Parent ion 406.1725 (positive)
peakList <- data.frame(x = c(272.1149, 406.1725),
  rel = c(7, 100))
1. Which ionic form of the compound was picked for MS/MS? [M+H]+
2. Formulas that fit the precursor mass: C18H23N5O6 (+1.0 ppm), C19H21F6N3 (+3.1 ppm), C12H24N9O5P (+3.5 ppm), C16H34ClFNO3PS (-4.3 ppm); 61 CHNOPSFCl formulas within 5 ppm
3. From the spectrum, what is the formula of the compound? C18H23N5O6
4. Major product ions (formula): 272.1149 C13H14N5O2+
5. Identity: Roseoflavin
6. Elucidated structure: Cc1cc2nc3c(=O)[nH]c(=O)nc-3n(CC(O)C(O)C(O)CO)c2cc1N(C)C
7. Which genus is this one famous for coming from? Streptomyces
8. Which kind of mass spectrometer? Orbitrap ID-X
9. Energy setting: 20% (normalized)
